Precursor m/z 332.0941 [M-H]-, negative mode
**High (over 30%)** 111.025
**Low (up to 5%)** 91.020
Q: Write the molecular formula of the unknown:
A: C17H16FNO5
Q: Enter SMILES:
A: O=C(O)C1CCCN1C(=O)c1ccc(COc2ccc(F)cc2)o1
Q: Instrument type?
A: Bruker timsTOF Pro 2
Q: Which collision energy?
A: 40 eV
Q: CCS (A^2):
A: 173.5
